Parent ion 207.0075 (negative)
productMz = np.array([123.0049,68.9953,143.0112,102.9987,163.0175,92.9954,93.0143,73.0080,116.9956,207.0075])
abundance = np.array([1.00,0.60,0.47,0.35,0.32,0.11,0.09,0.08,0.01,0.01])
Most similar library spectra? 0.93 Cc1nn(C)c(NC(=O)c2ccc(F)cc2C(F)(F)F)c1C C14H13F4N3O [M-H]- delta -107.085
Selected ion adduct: [M-H]-
If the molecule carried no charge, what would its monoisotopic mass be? 208.0147
Possible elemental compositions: C8H4F4O2 (+0.2 ppm), C6HFN6O2 (+1.3 ppm), C6H9FN2OS2 (+3.6 ppm); 8 CHNOPSFCl formulas within 5 ppm
Composition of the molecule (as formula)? C8H4F4O2
Give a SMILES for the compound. O=C(O)c1ccc(F)cc1C(F)(F)F
Instrument: Orbitrap ID-X
Energy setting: 60% (normalized)
